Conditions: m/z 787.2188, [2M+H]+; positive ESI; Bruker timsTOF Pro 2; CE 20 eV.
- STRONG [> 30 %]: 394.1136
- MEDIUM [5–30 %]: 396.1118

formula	C19H18ClF2N3O2
